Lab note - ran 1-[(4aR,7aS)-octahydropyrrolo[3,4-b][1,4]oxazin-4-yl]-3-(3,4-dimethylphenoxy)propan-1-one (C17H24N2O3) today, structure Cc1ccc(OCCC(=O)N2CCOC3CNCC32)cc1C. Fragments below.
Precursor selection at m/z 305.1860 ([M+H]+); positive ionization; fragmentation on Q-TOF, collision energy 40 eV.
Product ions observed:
30-100%: 105.070 [C8H9+] 129.103 [C6H13N2O+] 135.081 [C9H11O+] | 5-30%: 79.055 [C6H7+] 94.066 [C6H8N+] 98.061 [C5H8NO+] 100.076 [C5H10NO+] 107.086 [C8H11+] 112.076 [C6H10NO+] 121.077 [C7H9N2+] 123.081 [C8H11O+] 126.055 [C6H8NO2+] 165.103 [C9H13N2O+] 177.091 [C11H13O2+] 183.113 [C9H15N2O2+] | 0-5%: 68.050 [C4H6N+] 77.039 [C6H5+] 91.055 [C7H7+] 103.055 [C8H7+] 111.055 [C5H7N2O+]
